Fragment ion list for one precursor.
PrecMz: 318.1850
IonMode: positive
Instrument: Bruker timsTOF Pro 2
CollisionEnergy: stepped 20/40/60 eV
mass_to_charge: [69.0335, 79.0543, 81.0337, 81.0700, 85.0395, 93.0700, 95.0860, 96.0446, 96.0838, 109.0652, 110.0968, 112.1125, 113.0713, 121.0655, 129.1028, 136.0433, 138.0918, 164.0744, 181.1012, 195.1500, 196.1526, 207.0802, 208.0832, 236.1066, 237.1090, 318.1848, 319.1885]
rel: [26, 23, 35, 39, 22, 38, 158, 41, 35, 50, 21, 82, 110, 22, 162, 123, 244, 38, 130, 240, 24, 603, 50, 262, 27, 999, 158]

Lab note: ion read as [M+H]+, so M = 318.1850 - 1.0073 = 317.1777 Da.
Filtering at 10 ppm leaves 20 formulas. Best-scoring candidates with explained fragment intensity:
C12H21F2N7O +0.5 ppm, 80%
C14H27N3O3S +1.3 ppm, 89%
C15H20FN7 +4.1 ppm, 55%
Fragment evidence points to C14H27N3O3S; deviation +1.3 ppm, 3 rings plus double bonds.
Observed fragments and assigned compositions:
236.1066 C8H18N3O3S+, loss of C6H10
207.0802 C7H15N2O3S+, loss of C7H13N
195.1500 C11H19N2O+, loss of C3H9NO2S
138.0918 C8H12NO+, loss of C6H16N2O2S
136.0433 C4H10NO2S+, loss of C10H18N2O
129.1028 C6H13N2O+, loss of C8H15NO2S
113.0713 C5H9N2O+, loss of C9H19NO2S
112.1125 C7H14N+, loss of C7H14N2O3S
95.0860 C7H11+, loss of C7H17N3O3S
Substructures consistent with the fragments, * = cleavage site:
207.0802 *C(=O)NCCCN(CC)S(C)(=O)=O
195.1500 *CCCNC(=O)N1CC2C(C1)C2(C)C
138.0918 *C(=O)N1CC2C(C1)C2(C)C
136.0433 *CN(CC)S(C)(=O)=O
It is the C14H27N3O3S compound drawn as CCN(CCCNC(=O)N1CC2C(C1)C2(C)C)S(C)(=O)=O.
